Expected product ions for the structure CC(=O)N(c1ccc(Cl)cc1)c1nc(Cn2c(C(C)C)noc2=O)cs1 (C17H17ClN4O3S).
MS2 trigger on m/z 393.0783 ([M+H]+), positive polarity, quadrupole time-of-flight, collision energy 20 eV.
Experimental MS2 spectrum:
# +++ (>30%)
351.068; 393.079
# ++ (5-30%)
265.021; 223.010
Ion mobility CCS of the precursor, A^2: 187.5
